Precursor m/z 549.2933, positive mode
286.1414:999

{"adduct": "[2M+Na]+", "formula": "C15H21NO3", "fragments": "286.1414 C15H21NNaO3+", "rdbe": "6", "instrument": "Bruker timsTOF Pro 2", "collision_energy": "40 eV", "ccs": "219.7"}
